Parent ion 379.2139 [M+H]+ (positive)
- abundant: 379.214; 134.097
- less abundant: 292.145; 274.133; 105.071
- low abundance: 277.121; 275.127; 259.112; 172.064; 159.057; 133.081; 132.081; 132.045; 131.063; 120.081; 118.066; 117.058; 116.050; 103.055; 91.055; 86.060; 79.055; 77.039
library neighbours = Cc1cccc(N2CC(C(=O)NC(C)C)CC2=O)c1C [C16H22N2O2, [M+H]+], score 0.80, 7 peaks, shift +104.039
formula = C22H26N4O2
fragments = 292.145 C18H18N3O+, 134.097 C9H12N+, 105.071 C8H9+
groups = tertiary amine; aniline nitrogen; benzene ring; morpholine
smiles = Cc1cccc(C)c1NCc1nc(-c2ccc(CN3CCOCC3)cc2)no1
instrument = Bruker timsTOF Pro 2
collision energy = stepped 20/40/60 eV
ccs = 207.7
